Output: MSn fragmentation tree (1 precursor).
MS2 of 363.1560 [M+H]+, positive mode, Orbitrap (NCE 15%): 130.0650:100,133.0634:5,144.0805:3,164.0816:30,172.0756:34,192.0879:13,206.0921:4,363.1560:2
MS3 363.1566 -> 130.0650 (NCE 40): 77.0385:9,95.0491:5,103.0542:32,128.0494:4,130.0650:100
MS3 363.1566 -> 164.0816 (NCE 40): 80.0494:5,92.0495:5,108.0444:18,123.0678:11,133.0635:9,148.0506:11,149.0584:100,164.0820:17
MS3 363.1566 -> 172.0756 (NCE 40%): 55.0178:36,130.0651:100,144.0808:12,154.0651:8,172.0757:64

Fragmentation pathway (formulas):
C19H19N6O2+ -(C10H11N5O2)-> C9H8N+
C19H19N6O2+ -(C8H9N5O)-> C11H10NO+
Question: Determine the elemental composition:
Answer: C19H18N6O2
Question: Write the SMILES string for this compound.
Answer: N(C(=O)CCc1c[nH]c2ccccc12)c1ccc(OC)c(-n2cnnn2)c1
Question: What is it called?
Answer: 3-(1H-indol-3-yl)-N-[4-methoxy-3-(1H-tetrazol-1-yl)phenyl]propanamide
